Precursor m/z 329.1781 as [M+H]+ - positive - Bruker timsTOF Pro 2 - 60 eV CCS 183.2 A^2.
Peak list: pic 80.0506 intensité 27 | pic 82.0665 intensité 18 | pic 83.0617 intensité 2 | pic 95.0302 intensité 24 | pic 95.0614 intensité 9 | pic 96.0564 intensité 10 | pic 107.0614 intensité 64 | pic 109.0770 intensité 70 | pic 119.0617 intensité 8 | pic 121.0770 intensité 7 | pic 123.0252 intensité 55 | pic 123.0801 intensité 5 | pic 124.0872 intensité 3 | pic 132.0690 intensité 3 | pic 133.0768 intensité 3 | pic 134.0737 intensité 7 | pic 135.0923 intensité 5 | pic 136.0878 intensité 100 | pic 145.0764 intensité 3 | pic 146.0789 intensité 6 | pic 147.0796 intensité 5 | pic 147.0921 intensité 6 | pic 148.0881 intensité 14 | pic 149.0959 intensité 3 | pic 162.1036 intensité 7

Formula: C18H21FN4O
Smiles: Cc1cnc(C)c(N2CCC(NC(=O)c3ccccc3F)CC2)n1
